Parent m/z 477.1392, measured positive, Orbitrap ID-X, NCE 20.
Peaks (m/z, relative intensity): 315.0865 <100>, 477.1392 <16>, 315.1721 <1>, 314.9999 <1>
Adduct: [M+H]+
Formula: C23H24O11
Smiles: COc1cc2oc(-c3ccc(OC4OC(CO)C(O)C(O)C4O)cc3)cc(=O)c2c(O)c1OC
Name: Cirsimarin
Reported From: Microtea debilis, Cirsium rhinoceros, Cirsium maritimum, among others
